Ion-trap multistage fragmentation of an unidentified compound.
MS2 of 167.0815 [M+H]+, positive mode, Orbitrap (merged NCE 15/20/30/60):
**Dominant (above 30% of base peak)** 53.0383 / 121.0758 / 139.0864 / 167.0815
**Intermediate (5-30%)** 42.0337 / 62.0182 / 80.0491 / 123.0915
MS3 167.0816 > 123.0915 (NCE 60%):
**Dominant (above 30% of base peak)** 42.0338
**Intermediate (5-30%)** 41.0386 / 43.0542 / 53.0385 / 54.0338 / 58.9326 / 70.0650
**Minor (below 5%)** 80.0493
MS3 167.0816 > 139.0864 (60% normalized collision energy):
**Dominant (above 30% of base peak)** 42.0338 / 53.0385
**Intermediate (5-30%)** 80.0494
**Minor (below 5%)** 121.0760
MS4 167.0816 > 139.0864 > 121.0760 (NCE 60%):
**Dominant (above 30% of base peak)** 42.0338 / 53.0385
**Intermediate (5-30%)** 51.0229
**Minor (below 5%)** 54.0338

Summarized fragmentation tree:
C8H11N2O2+ -(CO2)-> C7H11N2+
C8H11N2O2+ -(CO)-> C7H11N2O+ -(H2O)-> C7H9N2+
1. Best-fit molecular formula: C8H10N2O2
2. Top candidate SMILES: O=C(O)c1nc(C)c(C)nc1C
